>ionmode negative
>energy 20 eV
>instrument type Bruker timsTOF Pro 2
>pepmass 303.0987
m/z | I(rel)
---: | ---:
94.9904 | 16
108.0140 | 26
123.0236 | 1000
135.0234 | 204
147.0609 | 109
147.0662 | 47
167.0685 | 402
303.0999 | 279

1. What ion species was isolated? [M-H]-
2. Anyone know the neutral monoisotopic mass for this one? 304.1057
3. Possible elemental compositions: C11H12F4N6 (+0.1 ppm), C13H18F2N2O2S (+0.9 ppm), C16H17FN2OS (+4.6 ppm), C9H21ClN2O7 (+7.4 ppm), C18H18ClFO (+9.7 ppm); 50 CHNOPSFCl formulas within 10 ppm
4. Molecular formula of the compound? C13H18F2N2O2S
5. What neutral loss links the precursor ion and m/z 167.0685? C3H8N2O2S
6. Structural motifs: sulfonamide; benzene ring; piperidine; aryl fluoride
7. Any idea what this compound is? 3-(2,5-difluorophenyl)-N-ethylpiperidine-1-sulfonamide
8. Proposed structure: CCNS(=O)(=O)N1CCCC(c2cc(F)ccc2F)C1
